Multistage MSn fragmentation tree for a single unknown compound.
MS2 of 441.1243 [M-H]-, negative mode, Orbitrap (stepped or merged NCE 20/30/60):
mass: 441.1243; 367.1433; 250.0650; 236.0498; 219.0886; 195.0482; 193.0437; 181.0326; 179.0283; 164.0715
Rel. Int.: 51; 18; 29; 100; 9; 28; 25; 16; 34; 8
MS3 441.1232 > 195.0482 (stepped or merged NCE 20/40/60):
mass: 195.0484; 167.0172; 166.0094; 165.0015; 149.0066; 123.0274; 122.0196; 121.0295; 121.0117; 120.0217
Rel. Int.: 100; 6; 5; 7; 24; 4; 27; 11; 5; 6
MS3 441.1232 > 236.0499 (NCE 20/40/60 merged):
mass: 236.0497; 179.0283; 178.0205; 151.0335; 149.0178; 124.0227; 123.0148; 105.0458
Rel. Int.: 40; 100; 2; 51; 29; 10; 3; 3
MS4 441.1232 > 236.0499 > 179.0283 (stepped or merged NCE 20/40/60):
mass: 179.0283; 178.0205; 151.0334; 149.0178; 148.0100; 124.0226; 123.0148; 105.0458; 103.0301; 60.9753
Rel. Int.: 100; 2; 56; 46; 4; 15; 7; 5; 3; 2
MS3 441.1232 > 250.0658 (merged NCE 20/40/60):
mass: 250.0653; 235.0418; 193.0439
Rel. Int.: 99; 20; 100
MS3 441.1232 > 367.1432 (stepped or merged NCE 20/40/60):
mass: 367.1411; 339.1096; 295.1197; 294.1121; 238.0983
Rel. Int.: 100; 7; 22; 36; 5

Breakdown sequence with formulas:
C21H21N4O5S- -(C11H11NO3)-> C10H10N3O2S- -(C2H3NO)-> C8H7N2OS-
C21H21N4O5S- -(C10H9NO3)-> C11H12N3O2S-
Q: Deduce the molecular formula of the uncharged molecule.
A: C21H22N4O5S
Q: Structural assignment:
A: CCOC(=O)c1ccc(NC(=O)CSc2c(C)cnc3c2c(=O)n(C)c(=O)n3C)cc1
